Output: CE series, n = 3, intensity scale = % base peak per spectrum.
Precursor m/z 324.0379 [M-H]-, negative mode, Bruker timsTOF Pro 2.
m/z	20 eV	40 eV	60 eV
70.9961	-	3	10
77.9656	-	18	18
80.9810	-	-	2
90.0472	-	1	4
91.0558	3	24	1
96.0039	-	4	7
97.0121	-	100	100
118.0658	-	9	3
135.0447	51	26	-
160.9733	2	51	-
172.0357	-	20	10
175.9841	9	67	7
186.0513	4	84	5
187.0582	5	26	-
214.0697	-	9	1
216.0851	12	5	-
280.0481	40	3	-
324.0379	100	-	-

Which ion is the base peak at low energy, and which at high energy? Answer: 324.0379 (C14H14NO4S2-) and 97.0121 (C5H5S-), respectively.
FRAGMENTS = 280.0481 C13H14NO2S2-; 175.9841 C5H6NO2S2-; 160.9733 C5H5O2S2-; 135.0447 C8H7O2-; 97.0121 C5H5S-; 91.0558 C7H7-; 77.9656 NO2S-
FORMULA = C14H15NO4S2
SMILES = Cc1ccsc1S(=O)(=O)NCCc1ccc(C(=O)O)cc1
